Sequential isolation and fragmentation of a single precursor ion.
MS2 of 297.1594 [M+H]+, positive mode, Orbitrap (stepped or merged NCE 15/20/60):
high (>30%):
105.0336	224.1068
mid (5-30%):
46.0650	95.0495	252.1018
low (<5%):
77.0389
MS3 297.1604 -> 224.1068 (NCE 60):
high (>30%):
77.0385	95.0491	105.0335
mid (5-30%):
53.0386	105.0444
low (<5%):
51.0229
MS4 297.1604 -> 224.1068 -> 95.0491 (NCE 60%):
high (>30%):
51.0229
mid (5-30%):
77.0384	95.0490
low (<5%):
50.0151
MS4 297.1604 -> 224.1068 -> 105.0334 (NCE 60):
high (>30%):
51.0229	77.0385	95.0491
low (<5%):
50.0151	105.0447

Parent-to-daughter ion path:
C18H21N2O2+ -(C3H7NO)-> C15H14NO+ -(C8H9N)-> C7H5O+
Which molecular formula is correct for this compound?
C18H20N2O2
Deduced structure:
c1ccccc1C(=O)NC(Cc1ccccc1)C(=O)NCC
